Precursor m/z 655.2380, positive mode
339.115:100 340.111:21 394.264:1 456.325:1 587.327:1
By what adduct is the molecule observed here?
[2M+Na]+
Give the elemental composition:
C17H20N2O2S
From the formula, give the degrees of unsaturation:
9
Instrument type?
Bruker timsTOF Pro 2
CE:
20 eV
Collision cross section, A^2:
238.8
